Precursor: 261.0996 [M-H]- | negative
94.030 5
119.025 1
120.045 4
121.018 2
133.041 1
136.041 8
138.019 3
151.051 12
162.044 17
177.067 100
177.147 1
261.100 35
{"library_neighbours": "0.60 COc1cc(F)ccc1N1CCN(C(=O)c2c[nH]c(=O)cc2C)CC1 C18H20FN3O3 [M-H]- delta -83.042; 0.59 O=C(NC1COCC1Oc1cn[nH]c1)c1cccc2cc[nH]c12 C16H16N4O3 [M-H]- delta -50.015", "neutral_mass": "262.1066", "formula": "C12H14N4O3", "precursor_ion": "C12H13N4O3-", "fragments": "177.067 C9H9N2O2-; 162.044 C8H6N2O2-; 151.051 C7H7N2O2-; 136.041 C7H6NO2-; 94.030 C5H4NO-", "smiles": "Cc1noc(C(C)N(C)C(=O)c2ccc(O)cn2)n1", "name": "5-hydroxy-N-methyl-N-[1-(3-methyl-1,2,4-oxadiazol-5-yl)ethyl]pyridine-2-carboxamide", "instrument": "Bruker timsTOF Pro 2", "collision_energy": "20 eV", "ccs": "165.6"}
